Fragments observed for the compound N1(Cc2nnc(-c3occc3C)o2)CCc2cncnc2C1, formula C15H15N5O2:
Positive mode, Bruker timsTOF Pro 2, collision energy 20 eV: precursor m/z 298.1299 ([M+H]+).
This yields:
- large (> 30 %): 135.080 148.087 [C8H10N3+]
- medium (5–30 %): 100.112 134.071 [C7H8N3+] 165.066 [C8H9N2O2+]
- small (≤ 5 %): 298.130 [C15H16N5O2+]
Ion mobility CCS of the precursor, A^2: 171.2
